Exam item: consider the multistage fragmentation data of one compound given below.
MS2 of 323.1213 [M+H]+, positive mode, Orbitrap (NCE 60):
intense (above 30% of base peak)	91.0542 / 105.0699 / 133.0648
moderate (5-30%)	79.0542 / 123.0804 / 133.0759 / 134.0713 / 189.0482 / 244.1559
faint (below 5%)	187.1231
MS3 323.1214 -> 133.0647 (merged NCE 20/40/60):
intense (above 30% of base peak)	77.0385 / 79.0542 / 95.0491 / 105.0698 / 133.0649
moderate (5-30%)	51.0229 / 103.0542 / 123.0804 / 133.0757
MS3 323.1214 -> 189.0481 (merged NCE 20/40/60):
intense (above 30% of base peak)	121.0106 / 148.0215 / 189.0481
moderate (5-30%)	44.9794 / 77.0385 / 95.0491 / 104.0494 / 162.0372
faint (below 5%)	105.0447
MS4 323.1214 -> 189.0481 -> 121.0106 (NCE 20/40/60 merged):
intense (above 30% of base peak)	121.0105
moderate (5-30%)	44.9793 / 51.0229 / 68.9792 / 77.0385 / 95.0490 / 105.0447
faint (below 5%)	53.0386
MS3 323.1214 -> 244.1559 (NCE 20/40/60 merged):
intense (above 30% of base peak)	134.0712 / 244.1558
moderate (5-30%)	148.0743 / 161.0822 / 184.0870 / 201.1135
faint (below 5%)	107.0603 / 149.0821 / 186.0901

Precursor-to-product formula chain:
C19H19N2OS+ -(C10H10N2S)-> C9H9O+
C19H19N2OS+ -(C9H10O)-> C10H9N2S+
Empirical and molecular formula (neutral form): C19H18N2OS
SMILES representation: Cc1nc(-c2ccc(NC(=O)c3ccc(C)c(C)c3)cc2)cs1
